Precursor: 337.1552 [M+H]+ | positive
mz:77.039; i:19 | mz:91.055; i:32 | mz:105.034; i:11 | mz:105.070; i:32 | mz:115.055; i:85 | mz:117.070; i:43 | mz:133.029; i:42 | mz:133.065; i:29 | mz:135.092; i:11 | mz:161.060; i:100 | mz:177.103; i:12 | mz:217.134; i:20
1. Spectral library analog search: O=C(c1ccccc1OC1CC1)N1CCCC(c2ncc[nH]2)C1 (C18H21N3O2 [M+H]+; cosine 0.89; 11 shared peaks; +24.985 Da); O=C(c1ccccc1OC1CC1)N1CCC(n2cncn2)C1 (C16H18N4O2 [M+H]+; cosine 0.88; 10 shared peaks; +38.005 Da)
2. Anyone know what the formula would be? C20H20N2O3
3. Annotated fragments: 161.060 C10H9O2+; 133.029 C8H5O2+; 117.070 C9H9+; 115.055 C9H7+; 105.070 C8H9+
4. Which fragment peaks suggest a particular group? 105.034 = benzoyl; 77.039 = phenyl
5. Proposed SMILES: CN1C(=O)CCN(C(=O)c2ccccc2OC2CC2)c2ccccc21
6. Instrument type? Bruker timsTOF Pro 2
7. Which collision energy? stepped 20/40/60 eV
8. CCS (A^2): 177.4
